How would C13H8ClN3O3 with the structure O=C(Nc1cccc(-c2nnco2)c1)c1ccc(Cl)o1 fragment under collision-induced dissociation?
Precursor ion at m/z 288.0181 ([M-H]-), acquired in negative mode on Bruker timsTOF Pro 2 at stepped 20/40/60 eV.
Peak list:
288.0184  100 [C13H7ClN3O3-] | 252.0418  68 [C13H6N3O3-] | 245.0124  83 | 209.0353  23 | 186.0310  18 [C9H4N3O2-] | 117.0463  50 [C7H5N2-] | 65.0041  13 [C4HO-]
Collision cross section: 165.1
